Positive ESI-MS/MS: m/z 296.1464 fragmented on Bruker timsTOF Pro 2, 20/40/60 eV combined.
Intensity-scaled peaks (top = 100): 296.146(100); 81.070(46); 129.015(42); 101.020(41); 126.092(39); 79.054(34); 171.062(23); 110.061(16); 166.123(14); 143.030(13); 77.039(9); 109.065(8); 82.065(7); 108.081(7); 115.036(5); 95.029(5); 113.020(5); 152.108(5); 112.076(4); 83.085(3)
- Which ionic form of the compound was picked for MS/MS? [M+H]+
- What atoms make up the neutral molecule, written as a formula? C16H19F2NO2
- Structure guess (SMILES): C(C#C)C(C)(C)C(=O)NC(C)COc1ccc(F)cc1F
- Compound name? N-[1-(2,4-difluorophenoxy)propan-2-yl]-2,2-dimethylpent-4-ynamide
